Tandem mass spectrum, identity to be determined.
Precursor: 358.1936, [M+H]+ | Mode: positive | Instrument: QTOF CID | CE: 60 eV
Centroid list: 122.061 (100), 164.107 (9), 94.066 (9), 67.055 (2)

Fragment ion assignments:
164.107 C10H14NO+; 122.061 C7H8NO+
Identify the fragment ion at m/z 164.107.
C10H14NO+
Loss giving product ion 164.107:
C10H11FN2O
Top-ranked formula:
C20H24FN3O2
Translate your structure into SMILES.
Cc1cc(C(=O)NC2CCN(c3ccccc3F)C2=O)c(C)n1C(C)C
